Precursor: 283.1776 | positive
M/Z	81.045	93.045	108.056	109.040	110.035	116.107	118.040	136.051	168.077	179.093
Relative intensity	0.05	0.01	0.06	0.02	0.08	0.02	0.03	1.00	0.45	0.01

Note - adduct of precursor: [M+H]+. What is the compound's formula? C13H22N4O3. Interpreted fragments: 168.077 C7H10N3O2+, 136.051 C6H6N3O+, 110.035 C4H4N3O+, 108.056 C5H6N3+, 81.045 C4H5N2+. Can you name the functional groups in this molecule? methoxy; urea; pyrazole. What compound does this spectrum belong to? N-[1-(2-methoxyethyl)-1H-pyrazol-3-yl]-3-(propan-2-yloxy)azetidine-1-carboxamide. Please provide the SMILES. COCCn1ccc(NC(=O)N2CC(OC(C)C)C2)n1. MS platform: Bruker timsTOF Pro 2. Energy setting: 40 eV. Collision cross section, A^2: 170.5.
